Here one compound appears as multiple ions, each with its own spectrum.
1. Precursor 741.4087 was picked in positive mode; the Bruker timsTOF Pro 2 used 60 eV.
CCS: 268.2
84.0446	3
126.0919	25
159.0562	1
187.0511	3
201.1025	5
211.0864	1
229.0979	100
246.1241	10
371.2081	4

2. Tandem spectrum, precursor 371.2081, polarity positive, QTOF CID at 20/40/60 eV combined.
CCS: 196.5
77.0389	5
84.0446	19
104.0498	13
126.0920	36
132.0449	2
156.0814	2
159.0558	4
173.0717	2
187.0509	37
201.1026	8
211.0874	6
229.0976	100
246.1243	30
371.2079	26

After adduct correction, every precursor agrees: 370.2007 from 741.4087 as [2M+H]+; 370.2008 from 371.2081 as [M+H]+.
Q: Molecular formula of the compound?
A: C20H26N4O3
Q: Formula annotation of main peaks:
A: from the [2M+H]+ precursor, 371.2081 C20H27N4O3+, 246.1241 C13H16N3O2+, 229.0979 C13H13N2O2+, 201.1025 C12H13N2O+, 126.0919 C7H12NO+
Q: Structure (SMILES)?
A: CCCOc1cn(-c2ccccc2)nc1C(=O)NC1CC(=O)N(C(C)C)C1
